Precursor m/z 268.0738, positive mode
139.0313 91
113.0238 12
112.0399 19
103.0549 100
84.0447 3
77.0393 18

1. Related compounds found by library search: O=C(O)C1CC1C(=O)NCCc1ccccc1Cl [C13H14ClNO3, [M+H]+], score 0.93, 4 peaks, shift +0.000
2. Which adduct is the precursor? [M+H]+
3. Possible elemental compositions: C13H14ClNO3 (+1.1 ppm), C11H10FN3O4 (+3.7 ppm), C8H15Cl2N5O (+4.3 ppm), C12H11F2N3S (+8.8 ppm); 27 CHNOPSFCl formulas within 10 ppm
4. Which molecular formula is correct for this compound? C13H14ClNO3
5. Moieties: carboxylic acid, amide, benzene ring, aryl chloride
6. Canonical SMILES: CC(NC(=O)C1CC1C(=O)O)c1ccccc1Cl
7. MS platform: Bruker timsTOF Pro 2
8. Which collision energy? 40 eV
9. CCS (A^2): 160.3
